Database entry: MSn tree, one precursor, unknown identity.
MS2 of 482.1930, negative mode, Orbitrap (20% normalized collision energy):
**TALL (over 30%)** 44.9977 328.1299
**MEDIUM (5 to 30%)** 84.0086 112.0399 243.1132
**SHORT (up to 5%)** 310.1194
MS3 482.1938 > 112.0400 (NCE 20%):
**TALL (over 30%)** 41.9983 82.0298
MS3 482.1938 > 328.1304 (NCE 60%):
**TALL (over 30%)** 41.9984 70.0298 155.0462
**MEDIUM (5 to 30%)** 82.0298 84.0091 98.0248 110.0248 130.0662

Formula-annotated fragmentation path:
C25H28N3O7- -(C20H22N2O5)-> C5H6NO2-
C25H28N3O7- -(C8H10O3)-> C17H18N3O4-
{"adduct": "[M+HCOO]-", "formula": "C24H27N3O5", "smiles": "O=C(NCC(=O)N1CCc2ccccc2C1)C1CC(O)CN1C(=O)OCc1ccccc1"}
